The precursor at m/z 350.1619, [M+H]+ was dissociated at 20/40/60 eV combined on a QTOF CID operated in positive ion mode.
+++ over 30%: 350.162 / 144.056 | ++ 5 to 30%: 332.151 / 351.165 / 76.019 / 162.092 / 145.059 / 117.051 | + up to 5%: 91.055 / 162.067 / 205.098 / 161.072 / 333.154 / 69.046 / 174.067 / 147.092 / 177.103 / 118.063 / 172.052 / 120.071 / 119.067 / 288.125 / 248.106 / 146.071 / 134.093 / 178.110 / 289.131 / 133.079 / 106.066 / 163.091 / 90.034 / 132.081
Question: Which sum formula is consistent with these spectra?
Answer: C19H19N5O2
Question: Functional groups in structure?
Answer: amide; aniline nitrogen; benzene ring; pyridine; morpholine; pyrazole
Question: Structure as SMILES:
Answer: O=C(Nc1cccc(N2CCOCC2)c1)c1cc(-n2cccn2)ccn1
